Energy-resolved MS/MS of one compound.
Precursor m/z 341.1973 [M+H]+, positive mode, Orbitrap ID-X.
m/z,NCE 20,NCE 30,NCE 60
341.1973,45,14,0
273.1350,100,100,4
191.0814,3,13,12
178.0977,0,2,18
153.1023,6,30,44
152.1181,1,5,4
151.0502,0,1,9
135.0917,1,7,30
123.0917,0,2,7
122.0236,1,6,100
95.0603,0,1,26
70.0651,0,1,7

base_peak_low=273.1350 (C14H17N4O2+); base_peak_high=122.0236 (C6H4NO2+)
Question: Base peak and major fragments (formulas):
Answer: 273.1350 C14H17N4O2+; 191.0814 C10H11N2O2+; 178.0977 C9H12N3O+; 135.0917 C8H11N2+; 122.0236 C6H4NO2+; 95.0603 C5H7N2+
Question: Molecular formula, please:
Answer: C19H24N4O2
Question: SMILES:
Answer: Cc1cnn(CC2CN(C(=O)c3ccc(OC4CCCC4)nc3)C2)c1
